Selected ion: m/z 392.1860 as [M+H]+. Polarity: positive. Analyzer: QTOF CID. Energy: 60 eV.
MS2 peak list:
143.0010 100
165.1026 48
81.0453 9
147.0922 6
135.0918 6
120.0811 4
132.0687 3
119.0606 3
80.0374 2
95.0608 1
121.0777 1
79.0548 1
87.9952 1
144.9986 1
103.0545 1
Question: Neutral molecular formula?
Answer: C19H26ClN5O2
Question: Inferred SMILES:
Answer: CC(C)(C)n1cc(C2N(C(=O)c3nn(C)cc3Cl)CC23CCOCC3)cn1
Question: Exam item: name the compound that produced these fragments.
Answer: 1-(1-tert-butyl-1H-pyrazol-4-yl)-2-(4-chloro-1-methyl-1H-pyrazole-3-carbonyl)-7-oxa-2-azaspiro[3.5]nonane
